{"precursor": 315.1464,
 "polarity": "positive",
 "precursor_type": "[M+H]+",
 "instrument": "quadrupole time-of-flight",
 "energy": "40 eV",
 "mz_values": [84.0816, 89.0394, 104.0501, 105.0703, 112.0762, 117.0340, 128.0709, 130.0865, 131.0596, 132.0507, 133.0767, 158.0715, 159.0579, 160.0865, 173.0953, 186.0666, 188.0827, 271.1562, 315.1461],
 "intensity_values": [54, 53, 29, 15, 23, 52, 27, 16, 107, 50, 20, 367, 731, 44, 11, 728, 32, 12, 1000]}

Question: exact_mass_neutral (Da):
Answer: 314.1379
Question: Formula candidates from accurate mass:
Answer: C13H25ClF2N2S (-1.2 ppm), C15H23ClN2O3 (-1.9 ppm), C16H18N4O3 (+3.9 ppm); 40 CHNOPSFCl formulas within 10 ppm
Question: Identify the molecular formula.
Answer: C16H18N4O3
Question: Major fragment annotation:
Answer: 188.0827 C10H10N3O+, 186.0666 C10H8N3O+, 160.0865 C9H10N3+, 158.0715 C9H8N3+, 117.0340 C8H5O+, 89.0394 C7H5+, 84.0816 C5H10N+
Question: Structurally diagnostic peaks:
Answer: 84.0816 = tetrahydropyridinium (piperidine type)
Question: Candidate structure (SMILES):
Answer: Cc1cc(-n2cncn2)ccc1C(=O)N1CCCC(C(=O)O)C1
Question: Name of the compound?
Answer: 1-[2-methyl-4-(1H-1,2,4-triazol-1-yl)benzoyl]piperidine-3-carboxylic acid
